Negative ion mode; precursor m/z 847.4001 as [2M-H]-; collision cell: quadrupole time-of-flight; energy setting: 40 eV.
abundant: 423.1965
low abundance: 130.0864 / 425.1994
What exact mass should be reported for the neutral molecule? 424.2032
Determine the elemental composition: C21H32N2O5S
Which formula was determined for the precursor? C42H63N4O10S2-
Compound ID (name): 2-{3-[4-(azepane-1-sulfonyl)phenyl]propanamido}-4-methylpentanoic acid
Structure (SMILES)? CC(C)CC(NC(=O)CCc1ccc(S(=O)(=O)N2CCCCCC2)cc1)C(=O)O
